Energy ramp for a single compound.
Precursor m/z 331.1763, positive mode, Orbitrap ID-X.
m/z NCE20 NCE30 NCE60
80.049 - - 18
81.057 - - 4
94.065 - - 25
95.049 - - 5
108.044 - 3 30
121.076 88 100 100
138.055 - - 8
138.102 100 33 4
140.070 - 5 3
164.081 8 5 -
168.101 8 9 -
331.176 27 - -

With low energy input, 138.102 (C7H12N3+) is the prominent product ion; with high energy input, 121.076 (C7H9N2+) is.
Fragmented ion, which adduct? [M+H]+
Fragmentation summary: 138.102 C7H12N3+; 121.076 C7H9N2+; 108.044 C6H6NO+; 94.065 C6H8N+; 80.049 C5H6N+
Molecular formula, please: C17H22N4O3
What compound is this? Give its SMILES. CCOc1ccc(NC(=O)NC2CCc3[nH]ncc3C2)cc1OC
